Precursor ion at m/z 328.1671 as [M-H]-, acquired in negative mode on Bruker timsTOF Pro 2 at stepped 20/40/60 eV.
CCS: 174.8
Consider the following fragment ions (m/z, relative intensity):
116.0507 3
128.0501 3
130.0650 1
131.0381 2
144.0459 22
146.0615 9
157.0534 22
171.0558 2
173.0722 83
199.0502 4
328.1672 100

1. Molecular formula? C18H23N3O3
2. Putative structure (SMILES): O=C(NCCC1CCCCO1)NCc1cc(=O)[nH]c2ccccc12
3. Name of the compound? 3-[2-(oxan-2-yl)ethyl]-1-[(2-oxo-1,2-dihydroquinolin-4-yl)methyl]urea
